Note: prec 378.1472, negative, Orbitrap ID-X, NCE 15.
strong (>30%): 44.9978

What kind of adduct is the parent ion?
[M+HCOO]-
Annotated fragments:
44.9978 CHO2-
Calculated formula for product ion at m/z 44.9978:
CHO2-
From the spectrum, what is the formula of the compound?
C17H20FN3O3
What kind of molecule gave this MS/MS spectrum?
Quinolines and derivatives / Quinoline carboxylic acids
Substructures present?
carboxylic acid, tertiary amine, aniline nitrogen, benzene ring, pyridine, piperazine, aryl fluoride
Chemical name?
Pefloxacin
Structure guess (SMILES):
Fc1cc2c(=O)c(C(=O)O)cn(CC)c2cc1N1CCN(C)CC1
